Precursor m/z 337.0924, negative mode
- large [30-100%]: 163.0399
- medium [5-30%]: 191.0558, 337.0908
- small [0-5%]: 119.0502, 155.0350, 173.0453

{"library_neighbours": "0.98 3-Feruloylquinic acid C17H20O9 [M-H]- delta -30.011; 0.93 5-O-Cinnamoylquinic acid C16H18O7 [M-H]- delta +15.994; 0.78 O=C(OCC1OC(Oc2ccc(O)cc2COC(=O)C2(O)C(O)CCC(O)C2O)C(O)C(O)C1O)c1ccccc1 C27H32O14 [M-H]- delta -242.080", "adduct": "[M-H]-", "candidate_formulas": "C11H23N4O2PS2 (-1.0 ppm), C16H18O8 (-1.5 ppm), C15H13F3N4O2 (+1.8 ppm), C13H18F3N2O3P (-3.1 ppm); 41 CHNOPSFCl formulas within 5 ppm", "formula": "C16H18O8", "precursor_ion": "C16H17O8-", "fragments": "191.0558 C7H11O6-; 173.0453 C7H9O5-; 163.0399 C9H7O3-; 119.0502 C8H7O-", "groups": "carboxylic acid; ester; phenol; alcohol; benzene ring", "smiles": "C1(OC(=O)C=Cc2ccc(O)cc2)CC(O)(C(=O)O)CC(O)C1O", "name": "3-p-coumaroylquinic acid", "instrument": "Orbitrap ID-X", "collision_energy": "NCE 20"}
